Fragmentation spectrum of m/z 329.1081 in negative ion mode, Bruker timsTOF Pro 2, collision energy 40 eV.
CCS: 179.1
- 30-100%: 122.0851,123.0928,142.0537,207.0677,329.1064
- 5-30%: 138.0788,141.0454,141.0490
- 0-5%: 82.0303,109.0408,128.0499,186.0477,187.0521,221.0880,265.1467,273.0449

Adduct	[M-H]-
Neutral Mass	330.1150
Precursor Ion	C16H17N4O2S-
Fragments	273.0449 C12H9N4O2S-, 142.0537 C9H6N2-, 141.0490 C6H9N2S-, 123.0928 C7H11N2-, 122.0851 C7H10N2-
Formula	C16H18N4O2S
Rdbe	10
Groups	aniline nitrogen, sulfonamide, benzene ring, pyridine, imidazole
Smiles	c12cccnc1ccc(NS(=O)(=O)c1cn(C(C)CC)cn1)c2
Name	1-(butan-2-yl)-N-(quinolin-6-yl)-1H-imidazole-4-sulfonamide
